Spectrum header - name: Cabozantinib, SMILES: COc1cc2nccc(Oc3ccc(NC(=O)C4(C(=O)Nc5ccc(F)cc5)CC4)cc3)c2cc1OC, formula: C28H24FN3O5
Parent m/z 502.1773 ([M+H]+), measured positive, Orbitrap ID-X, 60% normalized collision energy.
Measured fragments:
[189.0783,0.08]; [279.0764,0.14]; [281.0932,0.18]; [297.1234,0.28]; [307.0712,0.32]; [307.1083,0.08]; [308.0791,0.13]; [323.1026,1.00].
